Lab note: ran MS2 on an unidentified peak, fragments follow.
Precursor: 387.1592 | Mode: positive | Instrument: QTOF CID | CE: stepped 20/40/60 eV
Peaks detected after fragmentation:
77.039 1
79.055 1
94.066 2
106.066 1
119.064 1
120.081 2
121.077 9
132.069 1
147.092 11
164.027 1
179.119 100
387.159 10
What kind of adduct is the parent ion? [M+H]+
Which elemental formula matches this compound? C20H23ClN4O2
Resolved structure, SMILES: [nH]1cc(CC(=O)NC2CCCc3cn(CCOC)nc32)c2cc(Cl)ccc12
